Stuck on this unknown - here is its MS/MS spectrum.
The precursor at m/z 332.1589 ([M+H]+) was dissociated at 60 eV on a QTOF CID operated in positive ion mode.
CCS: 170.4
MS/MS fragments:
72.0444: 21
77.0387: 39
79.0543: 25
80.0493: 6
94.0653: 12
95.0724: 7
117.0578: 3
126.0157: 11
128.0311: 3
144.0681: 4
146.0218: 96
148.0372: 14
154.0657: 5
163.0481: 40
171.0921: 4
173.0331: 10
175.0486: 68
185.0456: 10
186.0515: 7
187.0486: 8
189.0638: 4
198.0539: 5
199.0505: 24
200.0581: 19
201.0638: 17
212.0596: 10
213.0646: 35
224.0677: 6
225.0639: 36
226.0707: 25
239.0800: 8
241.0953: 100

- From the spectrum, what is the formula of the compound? C15H20F3N3O2
- Which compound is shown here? 2-{3-hydroxy-1-[5-(trifluoromethyl)pyridin-2-yl]piperidin-3-yl}-N,N-dimethylacetamide
- Structure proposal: C(F)(F)(F)c1ccc(N2CCCC(O)(CC(=O)N(C)C)C2)nc1
